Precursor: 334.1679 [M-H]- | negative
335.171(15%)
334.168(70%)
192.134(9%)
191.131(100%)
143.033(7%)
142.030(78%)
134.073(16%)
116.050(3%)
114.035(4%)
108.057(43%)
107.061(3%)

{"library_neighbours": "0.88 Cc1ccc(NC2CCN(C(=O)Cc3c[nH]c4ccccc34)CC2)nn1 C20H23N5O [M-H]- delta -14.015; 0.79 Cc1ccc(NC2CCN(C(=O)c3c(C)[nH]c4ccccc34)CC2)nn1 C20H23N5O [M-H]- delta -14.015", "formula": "C19H21N5O", "fragments": "191.131 C10H15N4-, 142.030 C9H4NO-, 134.073 C7H8N3-, 116.050 C8H6N-, 114.035 C8H4N-, 108.057 C5H6N3-", "rdbe": "12", "groups": "amide; nitrile; benzene ring; piperidine", "smiles": "Cc1ccc(NC2CCN(C(=O)Cc3ccc(C#N)cc3)CC2)nn1", "instrument": "Bruker timsTOF Pro 2", "collision_energy": "stepped 20/40/60 eV", "ccs": "186.3"}
